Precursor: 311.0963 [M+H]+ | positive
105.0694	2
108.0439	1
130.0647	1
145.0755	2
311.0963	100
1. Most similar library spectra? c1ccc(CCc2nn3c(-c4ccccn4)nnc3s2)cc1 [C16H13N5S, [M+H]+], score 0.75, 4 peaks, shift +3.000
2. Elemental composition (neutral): C16H14N4OS
3. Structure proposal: c1(C)occc1-c1nnc2sc(CCc3ccccc3)nn12
4. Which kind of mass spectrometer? Orbitrap ID-X
5. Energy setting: NCE 20
